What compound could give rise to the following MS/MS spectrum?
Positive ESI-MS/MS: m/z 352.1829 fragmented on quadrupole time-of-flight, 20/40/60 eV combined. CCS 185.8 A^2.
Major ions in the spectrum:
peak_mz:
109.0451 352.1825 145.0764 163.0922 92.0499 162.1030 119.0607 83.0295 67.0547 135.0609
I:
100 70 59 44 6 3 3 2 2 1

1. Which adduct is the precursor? [M+H]+
2. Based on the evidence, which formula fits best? C21H22FN3O
3. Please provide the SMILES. CC(NC(=O)C1(c2ccc(F)cc2)CCCC1)c1nc2ccccc2[nH]1
